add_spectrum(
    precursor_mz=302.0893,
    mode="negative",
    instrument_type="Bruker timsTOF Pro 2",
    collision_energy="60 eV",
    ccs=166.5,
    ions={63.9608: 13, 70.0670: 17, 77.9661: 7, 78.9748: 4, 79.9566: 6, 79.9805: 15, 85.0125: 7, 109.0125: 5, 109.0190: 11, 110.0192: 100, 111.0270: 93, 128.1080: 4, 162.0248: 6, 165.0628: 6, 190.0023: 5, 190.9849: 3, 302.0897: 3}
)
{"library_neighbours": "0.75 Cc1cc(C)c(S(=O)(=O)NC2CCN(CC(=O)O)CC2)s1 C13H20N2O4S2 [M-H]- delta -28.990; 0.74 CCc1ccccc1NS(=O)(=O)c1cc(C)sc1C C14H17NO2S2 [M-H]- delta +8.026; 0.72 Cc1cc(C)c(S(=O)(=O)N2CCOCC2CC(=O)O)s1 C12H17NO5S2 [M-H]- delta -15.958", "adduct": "[M-H]-", "formula": "C13H21NO3S2", "smiles": "Cc1cc(S(=O)(=O)NC2(CC)CCOCC2)c(C)s1"}
